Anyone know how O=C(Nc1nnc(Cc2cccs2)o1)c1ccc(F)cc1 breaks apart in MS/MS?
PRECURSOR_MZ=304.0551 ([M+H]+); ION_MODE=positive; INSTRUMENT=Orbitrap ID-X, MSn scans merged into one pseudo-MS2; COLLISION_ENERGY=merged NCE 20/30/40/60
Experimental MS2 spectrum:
BEGIN PEAKS
51.023	0.03
53.002	0.03
65.039	0.03
69.013	0.02
74.015	0.16
75.023	0.78 "C6H3+"
93.033	0.02
95.029	0.13 "C6H4F+"
113.040	0.33
123.024	1.00 "C7H4FO+"
123.035	0.54
304.055	0.09 "C14H11FN3O2S+"
END PEAKS
